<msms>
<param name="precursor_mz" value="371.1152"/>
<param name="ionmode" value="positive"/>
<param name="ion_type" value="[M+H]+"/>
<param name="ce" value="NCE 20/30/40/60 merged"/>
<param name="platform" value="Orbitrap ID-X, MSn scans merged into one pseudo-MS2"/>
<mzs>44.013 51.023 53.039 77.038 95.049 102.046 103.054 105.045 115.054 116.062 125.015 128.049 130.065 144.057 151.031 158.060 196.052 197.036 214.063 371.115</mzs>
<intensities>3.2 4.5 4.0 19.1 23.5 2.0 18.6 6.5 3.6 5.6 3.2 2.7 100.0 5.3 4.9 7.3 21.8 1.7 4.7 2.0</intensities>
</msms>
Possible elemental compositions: C20H19ClN2O3 (-1.3 ppm), C11H21ClFN6O3P (-1.6 ppm), C21H14F4N2 (-3.7 ppm); 64 CHNOPSFCl formulas within 5 ppm. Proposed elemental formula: C20H19ClN2O3. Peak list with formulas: 196.052 C10H11ClNO+, 130.065 C9H8N+, 77.038 C6H5+. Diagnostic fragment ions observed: 130.065 = indolylmethyl (quinolinium); 125.015 = chlorobenzyl; 77.038 = phenyl. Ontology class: Amino acids, peptides, and analogues. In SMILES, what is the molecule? O=C(O)CC(CNC(=O)Cc1c[nH]c2ccccc12)c1ccc(Cl)cc1.
